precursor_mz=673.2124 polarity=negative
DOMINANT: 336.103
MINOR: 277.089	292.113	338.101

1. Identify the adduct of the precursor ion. [2M-H]-
2. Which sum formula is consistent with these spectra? C15H19N3O4S
3. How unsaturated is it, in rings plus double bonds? 8
4. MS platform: Bruker timsTOF Pro 2
5. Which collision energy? 40 eV
6. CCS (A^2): 250.3
